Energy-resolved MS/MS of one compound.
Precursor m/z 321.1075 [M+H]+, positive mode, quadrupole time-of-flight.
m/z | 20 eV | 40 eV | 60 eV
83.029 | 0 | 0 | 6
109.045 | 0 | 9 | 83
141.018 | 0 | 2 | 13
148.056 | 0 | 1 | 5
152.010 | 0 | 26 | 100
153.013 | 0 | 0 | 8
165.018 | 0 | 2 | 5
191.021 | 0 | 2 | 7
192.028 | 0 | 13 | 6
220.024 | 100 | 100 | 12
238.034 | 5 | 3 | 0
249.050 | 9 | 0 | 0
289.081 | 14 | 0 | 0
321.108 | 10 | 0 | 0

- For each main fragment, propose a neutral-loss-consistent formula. 289.081 C15H14FN2OS+; 220.024 C11H7FNOS+; 192.028 C10H7FNS+; 109.045 C7H6F+
- Based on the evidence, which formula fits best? C16H17FN2O2S
- What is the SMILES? COCC1CCN1C(=O)c1csc(Cc2ccccc2F)n1
